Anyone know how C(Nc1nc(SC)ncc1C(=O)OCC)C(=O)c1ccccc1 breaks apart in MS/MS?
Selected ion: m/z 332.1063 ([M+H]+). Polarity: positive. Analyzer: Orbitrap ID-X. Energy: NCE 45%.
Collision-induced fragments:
91.0541   57 C7H7+
105.0333   64 C7H5O+
119.0491   15 C8H7O+
168.0226   96 C6H6N3OS+
242.0745   100 C13H12N3S+
258.0695   17 C13H12N3OS+
286.0646   43 C14H12N3O2S+
304.0750   66 C14H14N3O3S+
